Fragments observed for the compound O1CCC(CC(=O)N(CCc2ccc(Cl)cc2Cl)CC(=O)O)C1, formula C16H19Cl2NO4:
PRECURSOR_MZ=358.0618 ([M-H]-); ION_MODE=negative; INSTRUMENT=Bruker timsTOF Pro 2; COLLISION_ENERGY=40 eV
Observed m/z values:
mz <- c(74.0239, 112.0757, 124.0766, 140.0718, 142.0871, 158.9773, 186.0701, 186.0773)
intensity <- c(100, 38, 8, 39, 28, 22, 7, 25)
annotation <- c("C2H4NO2-", "C6H10NO-", "C7H10NO-", "C7H10NO2-", "C7H12NO2-", "C7H5Cl2-", "C9H13ClNO-", "C8H12NO4-")
